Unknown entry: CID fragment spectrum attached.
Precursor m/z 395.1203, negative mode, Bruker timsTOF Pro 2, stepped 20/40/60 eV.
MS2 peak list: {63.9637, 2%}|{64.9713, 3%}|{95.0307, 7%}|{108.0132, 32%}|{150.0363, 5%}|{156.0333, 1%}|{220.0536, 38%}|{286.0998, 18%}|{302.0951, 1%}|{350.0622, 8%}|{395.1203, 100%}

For [M-H]- the neutral molecule weighs 395.1203 + 1.0073 = 396.1276.
Mass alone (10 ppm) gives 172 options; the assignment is C17H21FN4O4S, error +2.1 ppm, RDBE 9.
Diagnostic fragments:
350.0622 C15H13FN3O4S-, loss of dimethylamine or ethylamine (C2H7N)
286.0998 C15H13FN3O2-, loss of C2H7NO2S
220.0536 C10H7FN3O2-, loss of C7H13NO2S
108.0132 C2H6NO2S-, loss of C15H14FN3O2
95.0307 C6H4F-, loss of C11H16N4O4S
Candidate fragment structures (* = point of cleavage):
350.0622 *S(=O)(=O)C1CCCN(C(=O)c2nn(-c3ccccc3F)cc2O)C1
286.0998 *C1CCCN(C(=O)c2nn(-c3ccccc3F)cc2O)C1
220.0536 *N(*)C(=O)c1nn(-c2ccccc2F)cc1O
108.0132 *S(=O)(=O)N(C)C
Final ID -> c1(O)cn(-c2ccccc2F)nc1C(=O)N1CCCC(S(=O)(=O)N(C)C)C1 | C17H21FN4O4S
